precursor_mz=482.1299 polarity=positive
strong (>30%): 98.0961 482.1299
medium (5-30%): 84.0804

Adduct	[M+H]+
Formula	C25H24ClN3O3S
Fragments	98.0961 C6H12N+; 84.0804 C5H10N+
Smiles	COc1cc(-n2cnc3cc(-c4ccc(Cl)cc4)sc3c2=O)ccc1OCCN1CCCC1
Instrument	Orbitrap ID-X
Collision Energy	20% (normalized)
